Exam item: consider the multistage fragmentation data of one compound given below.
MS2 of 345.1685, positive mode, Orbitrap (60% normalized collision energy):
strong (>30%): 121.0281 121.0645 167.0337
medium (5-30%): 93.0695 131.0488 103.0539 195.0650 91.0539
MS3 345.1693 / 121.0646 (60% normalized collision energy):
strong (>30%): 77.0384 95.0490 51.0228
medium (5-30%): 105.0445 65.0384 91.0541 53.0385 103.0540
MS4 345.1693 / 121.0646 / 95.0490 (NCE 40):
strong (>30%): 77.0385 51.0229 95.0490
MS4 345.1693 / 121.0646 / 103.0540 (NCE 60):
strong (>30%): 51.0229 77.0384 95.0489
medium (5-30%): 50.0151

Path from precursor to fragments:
C20H25O5+, minus C12H16O4 gives C8H9O+, minus C2H2 gives C6H7O+
C20H25O5+, minus C12H16O4 gives C8H9O+, minus H2O gives C8H7+
1. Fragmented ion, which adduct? [M+H]+
2. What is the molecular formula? C20H24O5
3. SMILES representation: c1c(OCC)c(OC)cc(OCC)c1C(=O)c1ccccc1OCC
